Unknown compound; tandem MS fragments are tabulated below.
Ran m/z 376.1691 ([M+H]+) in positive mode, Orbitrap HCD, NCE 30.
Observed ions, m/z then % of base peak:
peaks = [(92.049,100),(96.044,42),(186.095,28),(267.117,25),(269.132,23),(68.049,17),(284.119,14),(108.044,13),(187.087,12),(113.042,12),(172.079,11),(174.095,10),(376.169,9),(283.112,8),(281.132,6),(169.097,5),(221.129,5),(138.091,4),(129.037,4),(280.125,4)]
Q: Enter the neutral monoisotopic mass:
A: 375.1617
Q: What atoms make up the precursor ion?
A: C19H26N3O3S+
Q: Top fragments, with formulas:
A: 267.117 C13H19N2O2S+, 108.044 C6H6NO+, 96.044 C5H6NO+, 92.049 C6H6N+, 68.049 C4H6N+
Q: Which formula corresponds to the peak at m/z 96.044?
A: C5H6NO+
Q: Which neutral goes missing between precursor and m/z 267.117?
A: C6H7NO
Q: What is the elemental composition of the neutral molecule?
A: C19H25N3O3S
Q: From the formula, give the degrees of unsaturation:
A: 9
Q: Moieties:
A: tertiary amine, benzene ring, morpholine
Q: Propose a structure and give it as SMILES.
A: Cc1nocc1CN1CCOC2(CCS(=O)(=Nc3ccccc3)CC2)C1
Q: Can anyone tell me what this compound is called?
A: 4-[(3-methyl-1,2-oxazol-4-yl)methyl]-9-(phenylimino)-1-oxa-9lambda6-thia-4-azaspiro[5.5]undecan-9-one
